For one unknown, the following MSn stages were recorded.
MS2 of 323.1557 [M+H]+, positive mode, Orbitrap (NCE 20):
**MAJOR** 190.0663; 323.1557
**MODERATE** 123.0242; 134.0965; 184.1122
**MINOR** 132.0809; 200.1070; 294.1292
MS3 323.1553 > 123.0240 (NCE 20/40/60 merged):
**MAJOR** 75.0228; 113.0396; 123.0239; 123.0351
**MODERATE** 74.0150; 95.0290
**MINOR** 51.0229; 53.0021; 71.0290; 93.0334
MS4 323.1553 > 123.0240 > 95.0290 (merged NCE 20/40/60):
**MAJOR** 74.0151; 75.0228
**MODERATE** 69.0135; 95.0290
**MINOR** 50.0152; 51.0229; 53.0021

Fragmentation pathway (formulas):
C20H20FN2O+ -(C13H16N2)-> C7H4FO+ -(CO)-> C6H4F+
Neutral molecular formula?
C20H19FN2O
Report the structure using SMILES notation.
O=C(NCC#CCN1CCc2ccccc2C1)c1cccc(F)c1
